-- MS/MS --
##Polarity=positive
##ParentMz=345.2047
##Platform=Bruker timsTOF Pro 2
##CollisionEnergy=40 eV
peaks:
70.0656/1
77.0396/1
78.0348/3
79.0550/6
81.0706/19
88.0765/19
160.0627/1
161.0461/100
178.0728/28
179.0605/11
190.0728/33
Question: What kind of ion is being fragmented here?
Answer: [M+H]+
Question: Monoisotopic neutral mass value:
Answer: 344.1961
Question: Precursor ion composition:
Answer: C17H25N6O2+
Question: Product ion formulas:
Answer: 190.0728 C8H8N5O+; 178.0728 C7H8N5O+; 161.0461 C7H5N4O+; 88.0765 C4H10NO+; 81.0706 C6H9+; 79.0550 C6H7+; 78.0348 C5H4N+
Question: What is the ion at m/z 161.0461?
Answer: C7H5N4O+
Question: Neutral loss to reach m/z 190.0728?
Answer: C9H17NO
Question: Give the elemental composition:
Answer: C17H24N6O2
Question: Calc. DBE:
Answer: 9
Question: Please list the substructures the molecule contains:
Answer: amide; tertiary amine; pyridine; piperidine; morpholine
Question: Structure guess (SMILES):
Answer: Cn1nnc2c(C(=O)N3CCC(C)(N4CCOCC4)CC3)ccnc21
